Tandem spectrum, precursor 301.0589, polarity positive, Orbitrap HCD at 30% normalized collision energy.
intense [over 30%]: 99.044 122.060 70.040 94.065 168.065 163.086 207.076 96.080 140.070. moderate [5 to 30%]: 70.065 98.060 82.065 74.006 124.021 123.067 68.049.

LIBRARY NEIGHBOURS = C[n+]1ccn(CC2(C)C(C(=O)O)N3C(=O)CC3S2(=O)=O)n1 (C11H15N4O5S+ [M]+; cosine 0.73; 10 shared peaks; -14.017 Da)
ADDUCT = [M+H]+
CANDIDATE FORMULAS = C12H13ClN2O5 (+1.1 ppm), C10H15ClF2N2O2S (+1.8 ppm), C12H9N6O2P (-2.8 ppm), C10H12N4O5S (-4.1 ppm); 31 CHNOPSFCl formulas within 5 ppm
FORMULA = C10H12N4O5S
FRAGMENTS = 122.060 C7H8NO+; 99.044 C5H7O2+; 70.040 C2H4N3+
CLASS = Amino acids, peptides, and analogues
SMILES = C1(=O)CC2N1C(C(=O)O)C(C)(Cn1ccnn1)S2(=O)=O
NAME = Tazobactam
